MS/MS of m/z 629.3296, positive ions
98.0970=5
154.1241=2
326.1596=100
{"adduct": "[2M+Na]+", "formula": "C15H21N5O2", "precursor_ion": "C30H42N10NaO4+", "smiles": "CCC(=O)N1CCCCCC1c1noc(-c2cnn(C)c2)n1", "name": "1-{2-[5-(1-methyl-1H-pyrazol-4-yl)-1,2,4-oxadiazol-3-yl]azepan-1-yl}propan-1-one", "instrument": "Bruker timsTOF Pro 2", "collision_energy": "40 eV", "ccs": "249.2"}
